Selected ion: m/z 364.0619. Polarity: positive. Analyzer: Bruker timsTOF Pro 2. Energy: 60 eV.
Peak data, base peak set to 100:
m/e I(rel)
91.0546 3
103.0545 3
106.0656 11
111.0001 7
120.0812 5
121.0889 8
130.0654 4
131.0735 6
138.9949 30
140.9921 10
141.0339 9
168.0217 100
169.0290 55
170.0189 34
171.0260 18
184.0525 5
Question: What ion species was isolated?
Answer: [M+H]+
Question: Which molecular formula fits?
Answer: C17H15Cl2N3O2
Question: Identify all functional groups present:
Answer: methoxy, aniline nitrogen, benzene ring, aryl chloride
Question: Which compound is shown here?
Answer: 4-chloro-N-{[5-(2-chlorophenyl)-1,3,4-oxadiazol-2-yl]methyl}-2-methoxy-5-methylaniline
Question: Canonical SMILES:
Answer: COc1cc(Cl)c(C)cc1NCc1nnc(-c2ccccc2Cl)o1
